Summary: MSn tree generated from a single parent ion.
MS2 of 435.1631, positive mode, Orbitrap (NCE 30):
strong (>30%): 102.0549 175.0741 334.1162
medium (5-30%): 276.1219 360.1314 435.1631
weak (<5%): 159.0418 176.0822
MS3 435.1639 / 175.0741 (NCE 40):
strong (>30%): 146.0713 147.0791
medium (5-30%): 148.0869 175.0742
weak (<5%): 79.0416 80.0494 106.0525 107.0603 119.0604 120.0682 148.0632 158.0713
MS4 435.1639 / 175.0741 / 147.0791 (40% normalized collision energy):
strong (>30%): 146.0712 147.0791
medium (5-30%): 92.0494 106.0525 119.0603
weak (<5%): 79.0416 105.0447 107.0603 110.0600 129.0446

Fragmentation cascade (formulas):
C21H22F3N4O3+, minus C12H13F3NO2 gives C9H9N3O+, minus CO gives C8H9N3+
ADDUCT	[M+H]+
FORMULA	C21H21F3N4O3
SMILES	Cc1nc2ccc(NCc3cccc(C(F)(F)F)c3)cc2n(CCNC(=O)CO)c1=O
